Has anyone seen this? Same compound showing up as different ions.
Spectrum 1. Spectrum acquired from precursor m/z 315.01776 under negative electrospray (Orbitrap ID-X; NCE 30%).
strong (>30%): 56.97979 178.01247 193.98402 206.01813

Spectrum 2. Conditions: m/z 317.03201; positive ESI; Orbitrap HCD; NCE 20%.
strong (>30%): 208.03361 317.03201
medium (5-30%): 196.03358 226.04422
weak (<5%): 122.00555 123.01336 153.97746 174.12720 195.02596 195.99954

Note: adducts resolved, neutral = 316.0250 from 315.01776 as [M-H]-, 316.0247 from 317.03201 as [M+H]+.
FORMULA	C14H9FN4S2
FRAGMENTS	from the [M-H]- precursor, 56.97979 C2HS-
SMILES	Fc1ccc(-c2nnc3n2N=C(c2cccs2)CS3)cc1
